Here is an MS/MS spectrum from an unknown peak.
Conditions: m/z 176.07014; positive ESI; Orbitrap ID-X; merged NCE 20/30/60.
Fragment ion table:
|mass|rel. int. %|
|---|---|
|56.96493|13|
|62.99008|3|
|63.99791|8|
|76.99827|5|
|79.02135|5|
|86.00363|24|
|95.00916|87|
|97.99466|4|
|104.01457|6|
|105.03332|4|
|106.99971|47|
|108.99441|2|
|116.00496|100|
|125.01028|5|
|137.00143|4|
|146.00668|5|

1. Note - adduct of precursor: [M+H-H2O]+
2. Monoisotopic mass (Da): 193.0739
3. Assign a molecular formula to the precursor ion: C10H10NO2+
4. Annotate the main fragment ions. 105.03332 C7H5O+
5. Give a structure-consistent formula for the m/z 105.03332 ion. C7H5O+
6. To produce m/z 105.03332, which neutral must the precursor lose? C3H5NO
7. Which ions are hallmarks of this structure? 105.03332 = benzoyl
8. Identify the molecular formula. C10H11NO3
9. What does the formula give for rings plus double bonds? 6
10. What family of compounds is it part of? Benzene and substituted derivatives
11. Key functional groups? carboxylic acid; amide; benzene ring
12. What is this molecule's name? Betamipron
13. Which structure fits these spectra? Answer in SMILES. O=C(O)CCNC(=O)c1ccccc1
